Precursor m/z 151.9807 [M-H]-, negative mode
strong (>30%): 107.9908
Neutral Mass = 152.9884
Formula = C6H3NO2S
Smiles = N#Cc1csc(C(=O)O)c1
Name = 4-Cyanothiophene-2-carboxylic acid
Instrument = Orbitrap ID-X
Collision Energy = 15% (normalized)
